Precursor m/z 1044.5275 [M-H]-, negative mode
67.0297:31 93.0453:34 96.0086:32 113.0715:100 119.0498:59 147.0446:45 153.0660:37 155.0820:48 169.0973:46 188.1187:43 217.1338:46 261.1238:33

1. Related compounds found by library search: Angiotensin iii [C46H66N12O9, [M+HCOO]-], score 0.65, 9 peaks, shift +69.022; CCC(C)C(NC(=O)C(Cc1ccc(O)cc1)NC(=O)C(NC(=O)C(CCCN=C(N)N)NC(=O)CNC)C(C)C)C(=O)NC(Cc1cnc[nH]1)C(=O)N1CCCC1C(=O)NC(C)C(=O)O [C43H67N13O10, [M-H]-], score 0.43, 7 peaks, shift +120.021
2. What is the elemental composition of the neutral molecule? C50H71N13O12
3. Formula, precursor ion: C50H70N13O12-
4. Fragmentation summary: 217.1338 C13H17N2O-; 147.0446 C9H7O2-; 119.0498 C8H7O-
5. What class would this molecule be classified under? Organic acids and derivatives > Carboxylic acids and derivatives > Amino acids, peptides, and analogues
6. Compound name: Angiotensin ii
7. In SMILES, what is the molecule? CCC(C)C(NC(=O)C(Cc1ccc(O)cc1)NC(=O)C(NC(=O)C(CCCN=C(N)N)NC(=O)C(N)CC(=O)O)C(C)C)C(=O)NC(Cc1cnc[nH]1)C(=O)N1CCCC1C(=O)NC(Cc1ccccc1)C(=O)O
8. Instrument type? Orbitrap ID-X
9. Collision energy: 60% (normalized)
